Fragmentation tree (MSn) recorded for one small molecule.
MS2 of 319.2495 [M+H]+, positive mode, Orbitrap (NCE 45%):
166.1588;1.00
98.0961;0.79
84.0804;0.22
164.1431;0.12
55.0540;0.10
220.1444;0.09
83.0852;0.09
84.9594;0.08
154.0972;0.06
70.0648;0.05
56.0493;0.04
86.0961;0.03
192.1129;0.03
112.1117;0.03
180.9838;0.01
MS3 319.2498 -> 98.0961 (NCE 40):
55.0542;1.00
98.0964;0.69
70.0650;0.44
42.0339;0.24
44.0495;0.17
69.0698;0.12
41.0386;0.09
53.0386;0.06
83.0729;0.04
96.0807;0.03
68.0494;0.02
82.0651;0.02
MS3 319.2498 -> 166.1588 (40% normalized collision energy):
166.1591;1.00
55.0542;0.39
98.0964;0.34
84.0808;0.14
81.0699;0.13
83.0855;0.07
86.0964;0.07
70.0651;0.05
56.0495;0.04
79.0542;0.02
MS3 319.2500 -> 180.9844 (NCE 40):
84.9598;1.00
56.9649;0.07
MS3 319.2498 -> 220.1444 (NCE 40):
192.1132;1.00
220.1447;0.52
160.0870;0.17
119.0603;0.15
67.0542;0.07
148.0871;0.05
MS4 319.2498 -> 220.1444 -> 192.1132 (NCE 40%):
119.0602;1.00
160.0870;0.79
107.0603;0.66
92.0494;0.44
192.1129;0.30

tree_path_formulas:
C18H31N4O+ -(C12H19N3O)-> C6H12N+
C18H31N4O+ -(C7H11N3O)-> C11H20N+
C18H31N4O+ -(C6H13N)-> C12H18N3O+ -(C2H4)-> C10H14N3O+
Candidate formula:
C18H30N4O
Resolved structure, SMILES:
COCc1nc(C)cc(NC2CCN(CC3CCCC3)CC2)n1
